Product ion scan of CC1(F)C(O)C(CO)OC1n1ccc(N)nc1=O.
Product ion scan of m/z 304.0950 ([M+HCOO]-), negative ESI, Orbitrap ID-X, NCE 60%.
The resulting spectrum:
(44.998 100), (41.998 83) CNO-, (125.052 13) C6H6FN2-, (105.045 13), (147.056 10), (135.056 8) C7H7N2O-, (108.045 8), (67.030 7) C3H3N2-, (59.013 7) C2H3O2-, (68.014 7), (65.014 6) C3HN2-, (96.045 5), (71.013 4) C3H3O2-, (120.045 4), (117.045 3), (110.036 3) C4H4N3O-, (148.051 2) C7H6N3O-
